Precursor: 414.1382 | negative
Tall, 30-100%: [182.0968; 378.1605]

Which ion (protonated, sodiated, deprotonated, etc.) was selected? [M+Cl]-
Which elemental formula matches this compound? C25H21N3O
Molecular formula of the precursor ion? C25H21ClN3O-
What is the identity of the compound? Wnt-C59
What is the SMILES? Cc1cc(-c2ccc(CC(=O)Nc3ccc(-c4cccnc4)cc3)cc2)ccn1
MS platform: Orbitrap ID-X
Collision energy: NCE 20%
